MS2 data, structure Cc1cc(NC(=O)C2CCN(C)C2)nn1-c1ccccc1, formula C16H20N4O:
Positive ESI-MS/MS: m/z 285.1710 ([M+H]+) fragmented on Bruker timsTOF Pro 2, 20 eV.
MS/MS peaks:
S (>30%): 285.172 174.103 112.076. M (5-30%): 267.161 84.081. W (<5%): 254.129 186.103.
Collision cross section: 172.1
